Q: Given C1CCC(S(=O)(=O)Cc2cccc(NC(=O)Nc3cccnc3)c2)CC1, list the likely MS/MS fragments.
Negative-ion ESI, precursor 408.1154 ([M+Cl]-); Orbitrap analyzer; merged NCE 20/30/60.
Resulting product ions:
INTENSE | 252.1061 [C13H18NO2S-]; 278.0857 [C14H16NO3S-]; 147.0479 [C6H11O2S-]; 372.1409; 63.9619 [O2S-]; 93.0453 [C5H5N2-]
MODERATE | 132.0448 [C8H6NO-]
